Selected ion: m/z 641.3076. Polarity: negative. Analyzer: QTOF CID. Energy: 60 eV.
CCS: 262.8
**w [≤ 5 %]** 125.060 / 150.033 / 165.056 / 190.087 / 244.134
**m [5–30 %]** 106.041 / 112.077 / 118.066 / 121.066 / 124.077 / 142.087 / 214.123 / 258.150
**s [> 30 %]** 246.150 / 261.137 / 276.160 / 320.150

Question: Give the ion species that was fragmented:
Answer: [2M-H]-
Question: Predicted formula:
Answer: C17H23NO5
Question: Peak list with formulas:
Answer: 320.150 C17H22NO5-, 276.160 C16H22NO3-, 258.150 C16H20NO2-, 246.150 C15H20NO2-, 214.123 C14H16NO-, 142.087 C7H12NO2-, 121.066 C8H9O-, 118.066 C8H8N-
Question: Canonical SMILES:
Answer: COc1cc(C(=O)O)ccc1CCNC(=O)C1CCOC(C)C1
Question: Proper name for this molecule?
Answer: 3-methoxy-4-{2-[(2-methyloxan-4-yl)formamido]ethyl}benzoic acid
